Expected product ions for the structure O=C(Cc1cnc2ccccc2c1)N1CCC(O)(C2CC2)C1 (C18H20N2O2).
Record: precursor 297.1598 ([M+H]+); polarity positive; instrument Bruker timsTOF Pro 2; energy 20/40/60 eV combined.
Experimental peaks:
89.039 ... 9 [C7H5+], 110.097 ... 17 [C7H12N+], 115.055 ... 19, 136.087 ... 4 [C9H12O+], 142.066 ... 20 [C10H8N+], 143.074 ... 41 [C10H9N+], 144.081 ... 35 [C10H10N+], 149.060 ... 11 [C9H9O2+], 170.061 ... 35 [C11H8NO+], 192.103 ... 8, 297.161 ... 100 [C18H21N2O2+]
Ion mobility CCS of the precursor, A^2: 176.2
